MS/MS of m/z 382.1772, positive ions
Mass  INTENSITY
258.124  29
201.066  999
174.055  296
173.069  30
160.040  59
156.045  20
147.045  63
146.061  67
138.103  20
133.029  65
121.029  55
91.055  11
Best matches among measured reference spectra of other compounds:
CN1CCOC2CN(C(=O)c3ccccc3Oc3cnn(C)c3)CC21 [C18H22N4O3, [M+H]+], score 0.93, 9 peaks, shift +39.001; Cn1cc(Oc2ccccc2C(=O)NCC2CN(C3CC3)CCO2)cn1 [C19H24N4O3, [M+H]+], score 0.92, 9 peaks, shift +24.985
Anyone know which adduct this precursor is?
[M+H]+
Give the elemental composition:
C21H23N3O4
Formula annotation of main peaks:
201.066 C11H9N2O2+; 174.055 C10H8NO2+; 147.045 C9H7O2+; 146.061 C9H8NO+; 133.029 C8H5O2+
SMILES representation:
C(=O)(NCC(C)Oc1ccc(OC)cc1)c1ccccc1Oc1cnn(C)c1
Assigned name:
N-[2-(4-methoxyphenoxy)propyl]-2-[(1-methyl-1H-pyrazol-4-yl)oxy]benzamide
Instrument:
Bruker timsTOF Pro 2
Energy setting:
40 eV
CCS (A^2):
200.8
